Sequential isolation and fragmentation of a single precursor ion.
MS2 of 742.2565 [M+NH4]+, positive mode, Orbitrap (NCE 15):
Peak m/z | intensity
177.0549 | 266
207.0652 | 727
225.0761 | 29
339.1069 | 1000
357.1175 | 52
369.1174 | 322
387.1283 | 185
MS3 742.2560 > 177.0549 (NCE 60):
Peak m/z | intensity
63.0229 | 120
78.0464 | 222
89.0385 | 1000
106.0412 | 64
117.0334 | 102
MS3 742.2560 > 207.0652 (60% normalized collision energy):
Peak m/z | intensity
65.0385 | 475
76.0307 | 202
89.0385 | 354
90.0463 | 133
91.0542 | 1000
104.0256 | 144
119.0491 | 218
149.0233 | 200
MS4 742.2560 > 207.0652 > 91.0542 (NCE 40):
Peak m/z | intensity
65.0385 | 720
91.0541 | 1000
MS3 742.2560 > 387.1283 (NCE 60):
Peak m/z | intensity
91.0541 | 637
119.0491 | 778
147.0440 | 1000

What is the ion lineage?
C33H44NO18+ -(C23H35NO15)-> C10H9O3+
C33H44NO18+ -(C22H33NO14)-> C11H11O4+ -(C4H4O4)-> C7H7+
C33H44NO18+ -(C16H21NO8)-> C17H23O10+
Formula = C33H40O18
Class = Hydroxycinnamic acids and derivatives
Smiles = COc1cc(C=CC(=O)OC2C(OC(=O)C=Cc3cc(OC)c(O)c(OC)c3)OC(COC3OC(CO)C(O)C(O)C3O)C(O)C2O)ccc1O
Name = 1-Sinapoyl-2-feruloylgentiobiose
